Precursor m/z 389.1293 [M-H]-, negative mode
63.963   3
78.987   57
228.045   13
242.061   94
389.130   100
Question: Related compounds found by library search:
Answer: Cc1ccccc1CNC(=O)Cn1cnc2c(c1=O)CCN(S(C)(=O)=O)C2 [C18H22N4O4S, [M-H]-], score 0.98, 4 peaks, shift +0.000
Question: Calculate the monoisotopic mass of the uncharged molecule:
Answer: 390.1362
Question: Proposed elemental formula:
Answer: C18H22N4O4S
Question: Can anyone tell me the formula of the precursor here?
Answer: C18H21N4O4S-
Question: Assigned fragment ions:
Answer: 242.061 C9H12N3O3S-, 228.045 C8H10N3O3S-, 78.987 CH3O2S-
Question: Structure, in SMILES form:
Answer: Cc1ccc(CNC(=O)Cn2cnc3c(c2=O)CCN(S(C)(=O)=O)C3)cc1
Question: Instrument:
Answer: Bruker timsTOF Pro 2
Question: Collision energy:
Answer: 20 eV
Question: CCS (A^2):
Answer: 192.8
